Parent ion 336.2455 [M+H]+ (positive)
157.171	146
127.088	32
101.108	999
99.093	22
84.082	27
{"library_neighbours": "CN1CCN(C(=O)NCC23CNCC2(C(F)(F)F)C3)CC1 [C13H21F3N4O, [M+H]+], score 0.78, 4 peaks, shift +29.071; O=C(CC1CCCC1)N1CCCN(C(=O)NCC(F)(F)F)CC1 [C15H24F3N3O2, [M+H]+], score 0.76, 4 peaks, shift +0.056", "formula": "C19H30FN3O", "fragments": "157.171 C9H21N2+; 127.088 C6H11N2O+; 101.108 C5H13N2+", "smiles": "C1CN(C(=O)NC(C)Cc2ccc(F)cc2)CCN(C(C)(C)C)C1", "instrument": "Bruker timsTOF Pro 2", "collision_energy": "40 eV", "ccs": "175.1"}
